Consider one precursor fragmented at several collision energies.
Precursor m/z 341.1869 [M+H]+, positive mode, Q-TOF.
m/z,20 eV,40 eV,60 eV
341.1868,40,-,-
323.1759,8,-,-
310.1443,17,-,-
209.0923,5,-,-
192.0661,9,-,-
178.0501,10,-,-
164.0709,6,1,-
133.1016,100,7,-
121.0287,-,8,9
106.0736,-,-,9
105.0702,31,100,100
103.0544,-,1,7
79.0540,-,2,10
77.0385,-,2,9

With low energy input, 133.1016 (C10H13+) is the prominent product ion; with high energy input, 105.0702 (C8H9+) is.
formula: C20H24N2O3
smiles: c1(C)ccccc1CC(C)NC(=O)COc1ccccc1C(=O)NC
